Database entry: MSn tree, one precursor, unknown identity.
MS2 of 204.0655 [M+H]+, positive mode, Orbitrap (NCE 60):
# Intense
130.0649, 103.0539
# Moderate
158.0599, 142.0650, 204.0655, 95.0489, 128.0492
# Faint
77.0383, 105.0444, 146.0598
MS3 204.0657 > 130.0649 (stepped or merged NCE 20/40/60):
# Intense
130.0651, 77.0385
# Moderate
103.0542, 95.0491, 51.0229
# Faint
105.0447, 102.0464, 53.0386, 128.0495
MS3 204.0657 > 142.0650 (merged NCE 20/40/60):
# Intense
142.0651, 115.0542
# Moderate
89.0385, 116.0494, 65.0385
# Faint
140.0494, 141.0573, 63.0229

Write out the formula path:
C11H10NO3+ -(C2H2O3)-> C9H8N+
C11H10NO3+ -(CH2O3)-> C10H8N+
1. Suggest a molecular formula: C11H9NO3
2. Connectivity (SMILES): Cc1cccc2c(=O)c(C(=O)O)c[nH]c12
